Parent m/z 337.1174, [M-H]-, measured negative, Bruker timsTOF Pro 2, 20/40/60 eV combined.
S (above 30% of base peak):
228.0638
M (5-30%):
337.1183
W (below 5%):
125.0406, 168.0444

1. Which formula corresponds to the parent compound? C17H17F3N2O2
2. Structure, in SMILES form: Cc1noc(C)c1CNC(=O)C1CC1c1ccccc1C(F)(F)F
